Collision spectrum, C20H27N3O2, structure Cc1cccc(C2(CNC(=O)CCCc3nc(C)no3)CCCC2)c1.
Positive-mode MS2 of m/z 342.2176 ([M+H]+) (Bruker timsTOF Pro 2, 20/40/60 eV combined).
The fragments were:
- S (>30%): 105.0707; 153.0669; 342.2182
- M (5-30%): 79.0557; 125.0720; 173.1333; 190.1602
- W (<5%): 77.0398; 81.0712; 83.0252; 103.0552; 131.0864; 170.0930
